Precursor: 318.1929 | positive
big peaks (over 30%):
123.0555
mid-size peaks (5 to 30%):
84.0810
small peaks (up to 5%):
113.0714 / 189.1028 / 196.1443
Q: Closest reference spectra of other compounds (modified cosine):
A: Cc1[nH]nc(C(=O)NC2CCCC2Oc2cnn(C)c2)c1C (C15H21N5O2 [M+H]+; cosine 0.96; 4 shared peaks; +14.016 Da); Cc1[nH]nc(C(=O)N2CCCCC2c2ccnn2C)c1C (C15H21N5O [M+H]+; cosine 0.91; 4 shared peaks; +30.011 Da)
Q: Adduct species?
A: [M+H]+
Q: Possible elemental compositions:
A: C16H23N5O2 (+1.4 ppm), C13H24FN5O3 (-2.2 ppm), C14H28N3O3P (-3.8 ppm), C15H28ClN3O2 (-4.4 ppm), C11H23F4N5O (+5.5 ppm); 15 CHNOPSFCl formulas within 10 ppm
Q: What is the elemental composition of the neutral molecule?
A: C16H23N5O2
Q: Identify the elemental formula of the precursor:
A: C16H24N5O2+
Q: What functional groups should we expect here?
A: amide; pyrazole
Q: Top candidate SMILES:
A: CCn1cc(OC2CCCC2NC(=O)c2n[nH]c(C)c2C)cn1
Q: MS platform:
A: Bruker timsTOF Pro 2
Q: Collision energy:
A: 40 eV
Q: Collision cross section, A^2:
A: 177.8
